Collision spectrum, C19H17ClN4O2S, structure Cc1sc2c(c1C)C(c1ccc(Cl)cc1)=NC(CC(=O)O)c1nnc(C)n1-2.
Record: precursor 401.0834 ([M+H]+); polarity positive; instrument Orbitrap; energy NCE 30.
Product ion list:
strong, over 30%: 274.0456 [C15H13ClNS+] 341.0624 [C17H14ClN4S+] 383.0732 [C19H16ClN4OS+]
medium, 5 to 30%: 84.0555 [C3H6N3+] 218.0746 [C11H12N3S+] 220.0906 [C11H14N3S+] 246.0698 [C12H12N3OS+] 289.0568 340.0670 [C18H15ClN3S+] 342.0702 355.0751 357.0937 [C18H18ClN4S+] 401.0837 [C19H18ClN4O2S+]
weak, up to 5%: 137.0152 249.0501 261.0385 274.0111 314.0518 [C16H13ClN3S+] 324.1140
